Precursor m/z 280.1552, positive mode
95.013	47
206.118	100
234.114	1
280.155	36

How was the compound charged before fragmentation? [M+H]+. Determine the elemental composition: C15H21NO4. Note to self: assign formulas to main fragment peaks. 206.118 C12H16NO2+, 95.013 C5H3O2+. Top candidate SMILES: CCOC(=O)C1(C(C)C)CCN(C(=O)c2ccoc2)C1. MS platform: Bruker timsTOF Pro 2. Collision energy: 20 eV.
